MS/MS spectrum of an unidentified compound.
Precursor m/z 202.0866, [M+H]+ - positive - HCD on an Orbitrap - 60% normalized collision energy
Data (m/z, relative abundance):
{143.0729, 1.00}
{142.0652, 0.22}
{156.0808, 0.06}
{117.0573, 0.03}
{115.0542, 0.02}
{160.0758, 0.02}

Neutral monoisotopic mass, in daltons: 201.0790. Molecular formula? C12H11NO2. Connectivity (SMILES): O=C(O)CCc1ccc2cccnc2c1. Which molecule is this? 3-(quinolin-7-yl)propanoic acid.
